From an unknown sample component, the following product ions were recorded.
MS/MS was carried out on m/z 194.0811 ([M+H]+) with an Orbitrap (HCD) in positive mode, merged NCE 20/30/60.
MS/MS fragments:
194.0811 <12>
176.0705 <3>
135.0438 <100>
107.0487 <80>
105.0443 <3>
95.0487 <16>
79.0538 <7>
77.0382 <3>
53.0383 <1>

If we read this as [M+H]+, the neutral should be 194.0811 - 1.0073 = 193.0738 Da.
Only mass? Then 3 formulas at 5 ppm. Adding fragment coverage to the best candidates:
C10H11NO3 -0.4 ppm, 98%
C8H13F2NS +0.8 ppm, 4%
C5H12ClN5O +4.1 ppm, 49%
Flag: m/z 107.0487 has no C5H12ClN5O-derived formula; C10H11NO3 gives C7H7O+.
Since C10H11NO3 explains more fragment intensity than any rival, it was chosen (-0.4 ppm, RDBE 6).
MS2 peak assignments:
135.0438 C8H7O2+, loss of C2H5NO
107.0487 C7H7O+, loss of C3H5NO2
95.0487 C6H7O+, loss of C4H5NO2
79.0538 C6H7+, loss of C4H5NO3
77.0382 C6H5+, loss of C4H7NO3; phenyl
Structural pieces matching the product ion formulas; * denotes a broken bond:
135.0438 *Cc1ccc(C(=O)O)cc1
107.0487 *C(=O)c1ccc(*)cc1
79.0538 *c1ccc(*)cc1
77.0382 *c1ccc(*)cc1
It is 4-(acetamidomethyl)benzoic acid, C10H11NO3; SMILES string CC(=O)NCc1ccc(C(=O)O)cc1.
